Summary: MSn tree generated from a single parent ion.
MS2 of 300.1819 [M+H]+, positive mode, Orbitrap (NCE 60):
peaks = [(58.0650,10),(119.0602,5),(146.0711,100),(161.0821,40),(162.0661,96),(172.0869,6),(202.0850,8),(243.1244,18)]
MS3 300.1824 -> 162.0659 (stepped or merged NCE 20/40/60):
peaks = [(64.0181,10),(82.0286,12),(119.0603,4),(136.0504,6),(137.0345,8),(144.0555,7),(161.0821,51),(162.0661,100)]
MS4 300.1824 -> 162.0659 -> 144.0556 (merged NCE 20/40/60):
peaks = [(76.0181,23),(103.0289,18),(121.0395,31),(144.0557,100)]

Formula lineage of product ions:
C16H22N5O+ -(C8H14N2)-> C8H8N3O+ -(H2O)-> C8H6N3+
FORMULA: C16H21N5O
SMILES: CN1CCN(c2ccc(-c3noc(CC4CC4)n3)cn2)CC1
